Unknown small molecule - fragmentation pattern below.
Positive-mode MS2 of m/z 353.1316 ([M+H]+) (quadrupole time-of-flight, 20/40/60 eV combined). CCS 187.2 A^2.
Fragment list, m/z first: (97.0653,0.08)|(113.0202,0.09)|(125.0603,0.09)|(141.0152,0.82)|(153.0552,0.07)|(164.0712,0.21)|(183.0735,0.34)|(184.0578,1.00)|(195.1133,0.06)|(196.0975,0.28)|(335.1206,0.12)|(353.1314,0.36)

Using [M+H]+, the arithmetic 353.1316 - 1.0073 gives 352.1243 Da for M.
89 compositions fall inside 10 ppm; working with C17H18F2N2O4 (+2.4 ppm; RDBE 9).
Candidate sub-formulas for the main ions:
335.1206 C17H17F2N2O3+, loss of water (H2O)
195.1133 C10H15N2O2+, loss of C7H4F2O2
184.0578 C9H8F2NO+, loss of C8H11NO3
183.0735 C9H9F2N2+, loss of C8H10O4
141.0152 C7H3F2O+, loss of C10H16N2O3
113.0202 C6H3F2+, loss of C11H16N2O4
97.0653 C6H9O+, loss of C11H10F2N2O3
Substructures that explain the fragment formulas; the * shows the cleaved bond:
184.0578 *CCNC(=O)c1c(F)cccc1F
141.0152 *C(=O)c1c(F)cccc1F
113.0202 *c1c(F)cccc1F
Identified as COC(=O)C12CC(C(=O)NCCNC(=O)c3c(F)cccc3F)(C1)C2 (molecular formula C17H18F2N2O4).
